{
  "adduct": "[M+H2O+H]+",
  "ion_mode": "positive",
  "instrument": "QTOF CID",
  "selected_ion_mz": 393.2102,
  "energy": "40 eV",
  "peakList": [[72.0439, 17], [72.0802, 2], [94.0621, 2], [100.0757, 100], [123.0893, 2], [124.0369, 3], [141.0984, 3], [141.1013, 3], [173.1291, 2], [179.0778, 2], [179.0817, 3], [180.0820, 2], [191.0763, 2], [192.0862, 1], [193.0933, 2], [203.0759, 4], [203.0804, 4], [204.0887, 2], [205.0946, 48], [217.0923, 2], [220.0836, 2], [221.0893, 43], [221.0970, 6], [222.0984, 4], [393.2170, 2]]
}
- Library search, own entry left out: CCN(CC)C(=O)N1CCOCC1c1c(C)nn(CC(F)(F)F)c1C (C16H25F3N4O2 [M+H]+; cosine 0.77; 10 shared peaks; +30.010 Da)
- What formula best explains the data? C17H25F3N4O2
- Tentative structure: CCc1n[nH]c(=O)c(CNC(=O)NC2CCC(C(F)(F)F)CC2)c1CC
